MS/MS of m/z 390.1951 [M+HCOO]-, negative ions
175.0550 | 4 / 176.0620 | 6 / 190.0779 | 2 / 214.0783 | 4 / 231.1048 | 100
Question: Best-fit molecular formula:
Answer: C18H24FN5O
Question: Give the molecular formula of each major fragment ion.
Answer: 231.1048 C12H12FN4-, 214.0783 C12H9FN3-, 176.0620 C9H7FN3-
Question: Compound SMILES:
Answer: CCC(C)(C)NC(=O)NC1CCc2nnc(-c3ccc(F)cc3)n2C1
Question: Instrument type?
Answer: Bruker timsTOF Pro 2
Question: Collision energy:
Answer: 40 eV
Question: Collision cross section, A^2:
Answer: 196.8
